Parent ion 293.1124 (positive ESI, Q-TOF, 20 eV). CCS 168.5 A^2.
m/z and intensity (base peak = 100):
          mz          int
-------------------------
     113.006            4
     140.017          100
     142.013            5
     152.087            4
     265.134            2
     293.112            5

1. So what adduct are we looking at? [M+H]+
2. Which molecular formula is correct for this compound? C15H17FN2OS
3. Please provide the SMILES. CCN(Cc1cccc(F)c1)Cc1cc(C(N)=O)cs1
4. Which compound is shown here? 5-({ethyl[(3-fluorophenyl)methyl]amino}methyl)thiophene-3-carboxamide
